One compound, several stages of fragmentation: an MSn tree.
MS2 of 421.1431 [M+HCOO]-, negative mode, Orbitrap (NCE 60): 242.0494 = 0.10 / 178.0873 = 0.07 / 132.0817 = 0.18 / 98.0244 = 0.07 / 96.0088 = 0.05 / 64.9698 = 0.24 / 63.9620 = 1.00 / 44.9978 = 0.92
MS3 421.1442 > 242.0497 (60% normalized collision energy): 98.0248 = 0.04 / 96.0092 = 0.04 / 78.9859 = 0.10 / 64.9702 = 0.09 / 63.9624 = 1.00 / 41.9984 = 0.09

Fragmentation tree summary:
C20H25N2O6S- -(C10H13NO2)-> C10H12NO4S-
{"formula": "C19H24N2O4S", "smiles": "O=C(NCC(=O)N1CCCc2ccccc21)C1CC12CCS(=O)(=O)CC2"}
